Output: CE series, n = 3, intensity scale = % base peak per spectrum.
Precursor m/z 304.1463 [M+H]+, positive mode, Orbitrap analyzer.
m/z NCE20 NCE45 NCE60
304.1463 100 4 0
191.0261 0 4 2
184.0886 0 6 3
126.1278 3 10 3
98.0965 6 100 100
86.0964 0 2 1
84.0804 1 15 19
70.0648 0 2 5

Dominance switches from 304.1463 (C18H23ClNO+) to 98.0965 (C6H12N+) across the collision energy range.
FORMULA: C18H22ClNO
SMILES: Clc1ccc(OCCCN2CCCCC2)c2ccccc12
